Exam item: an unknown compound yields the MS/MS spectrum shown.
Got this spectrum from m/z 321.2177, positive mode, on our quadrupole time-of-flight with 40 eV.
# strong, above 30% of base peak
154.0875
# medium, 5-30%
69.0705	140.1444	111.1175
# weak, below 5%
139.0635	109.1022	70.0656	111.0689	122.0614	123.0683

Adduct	[M+H]+
Formula	C18H28N2O3
Smiles	COc1cc(NC(=O)CNC2CCC(C)C(C)C2)cc(OC)c1
